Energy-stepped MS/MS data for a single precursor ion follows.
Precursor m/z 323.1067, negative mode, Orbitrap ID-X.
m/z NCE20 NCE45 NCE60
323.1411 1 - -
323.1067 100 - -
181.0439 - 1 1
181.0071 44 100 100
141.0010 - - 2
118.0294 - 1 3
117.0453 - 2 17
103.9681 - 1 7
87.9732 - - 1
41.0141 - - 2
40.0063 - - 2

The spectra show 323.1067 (C15H19N2O4S-) as the strongest signal at low energy, with 181.0071 (C7H5N2O2S-) taking its place at high energy.
Q: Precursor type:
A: [M-H]-
Q: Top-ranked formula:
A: C15H20N2O4S
Q: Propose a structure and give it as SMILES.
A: CC(C)(C)CC(CC(=O)O)NS(=O)(=O)c1ccccc1C#N
